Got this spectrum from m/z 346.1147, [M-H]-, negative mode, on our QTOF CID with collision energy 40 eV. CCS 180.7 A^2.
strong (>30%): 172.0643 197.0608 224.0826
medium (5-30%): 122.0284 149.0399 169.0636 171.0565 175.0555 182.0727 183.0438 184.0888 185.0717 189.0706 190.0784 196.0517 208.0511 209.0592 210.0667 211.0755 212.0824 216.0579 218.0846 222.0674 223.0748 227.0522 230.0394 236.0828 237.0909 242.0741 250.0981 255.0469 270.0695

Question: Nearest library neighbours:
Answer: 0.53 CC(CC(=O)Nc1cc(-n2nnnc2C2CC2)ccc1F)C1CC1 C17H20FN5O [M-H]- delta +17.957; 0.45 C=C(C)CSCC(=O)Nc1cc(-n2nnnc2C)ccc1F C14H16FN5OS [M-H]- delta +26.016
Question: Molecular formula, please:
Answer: C16H18FN5OS
Question: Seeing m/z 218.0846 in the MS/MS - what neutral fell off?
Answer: C6H8OS
Question: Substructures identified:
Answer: amide; thioether; benzene ring; aryl fluoride
Question: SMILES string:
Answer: C1CC(SC)(C(=O)Nc2cc(-n3nnnc3C3CC3)ccc2F)C1
